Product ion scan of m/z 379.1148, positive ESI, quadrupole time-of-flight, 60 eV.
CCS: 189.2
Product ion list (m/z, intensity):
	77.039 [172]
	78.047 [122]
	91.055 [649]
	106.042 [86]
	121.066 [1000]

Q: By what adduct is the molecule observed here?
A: [M+H]+
Q: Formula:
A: C18H22N2O3S2
Q: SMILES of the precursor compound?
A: COc1cccc(CSc2ccc(S(=O)(=O)N3CCCCC3)cn2)c1
Q: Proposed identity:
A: 2-{[(3-methoxyphenyl)methyl]sulfanyl}-5-(piperidine-1-sulfonyl)pyridine
